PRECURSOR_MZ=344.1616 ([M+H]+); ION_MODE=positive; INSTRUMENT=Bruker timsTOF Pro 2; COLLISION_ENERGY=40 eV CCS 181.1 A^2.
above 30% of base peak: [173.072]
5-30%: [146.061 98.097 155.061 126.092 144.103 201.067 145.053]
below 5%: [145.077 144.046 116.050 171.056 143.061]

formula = C18H21N3O4
smiles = CC1CC(C(=O)O)CN(C(=O)Cc2nn(C)c(=O)c3ccccc23)C1
